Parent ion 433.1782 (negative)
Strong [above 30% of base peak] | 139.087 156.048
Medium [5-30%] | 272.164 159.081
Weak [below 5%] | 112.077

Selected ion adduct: [M+HCOO]-. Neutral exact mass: 388.1821. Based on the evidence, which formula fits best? C21H28N2O3S. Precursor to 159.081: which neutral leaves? C11H18N2O4S. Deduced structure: C(=O)(NCC1CC1)C1CSCN1C(=O)CC1CCCc2cc(OC)ccc21. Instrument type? Bruker timsTOF Pro 2. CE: 60 eV. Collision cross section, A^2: 201.2.
